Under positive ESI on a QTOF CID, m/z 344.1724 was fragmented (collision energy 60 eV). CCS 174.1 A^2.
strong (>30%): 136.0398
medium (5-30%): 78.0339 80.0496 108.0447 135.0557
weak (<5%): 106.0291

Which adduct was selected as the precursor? [M+H]+
What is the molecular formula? C17H21N5O3
Which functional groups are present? amide, methoxy, aniline nitrogen, pyridine, piperazine, pyrimidine
Identify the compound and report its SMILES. COc1cc(C)nc(N2CCN(C(=O)c3cccn(C)c3=O)CC2)n1
